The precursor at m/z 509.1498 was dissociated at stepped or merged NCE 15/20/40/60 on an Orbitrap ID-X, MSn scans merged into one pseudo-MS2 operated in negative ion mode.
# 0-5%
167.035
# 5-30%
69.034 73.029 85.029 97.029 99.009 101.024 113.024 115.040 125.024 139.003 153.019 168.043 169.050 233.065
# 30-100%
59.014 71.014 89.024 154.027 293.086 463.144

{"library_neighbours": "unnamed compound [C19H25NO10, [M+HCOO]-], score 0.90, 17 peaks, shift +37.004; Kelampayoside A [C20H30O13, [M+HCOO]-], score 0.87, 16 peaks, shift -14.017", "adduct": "[M+HCOO]-", "candidate_formulas": "C14H33N4O7PS2 (-2.7 ppm), C19H28O13 (-3.0 ppm), C20H31F2N2O2PS2 (-3.6 ppm), C16H23ClF2N8O4 (+3.7 ppm); 147 CHNOPSFCl formulas within 5 ppm", "formula": "C19H28O13", "fragments": "463.144 C19H27O13-, 71.014 C3H3O2-, 59.014 C2H3O2-", "class": "Organic oxygen compounds > Organooxygen compounds > Carbohydrates and carbohydrate conjugates", "smiles": "COc1cc(OC2OC(COC3OCC(O)(CO)C3O)C(O)C(O)C2O)cc(OC)c1O"}
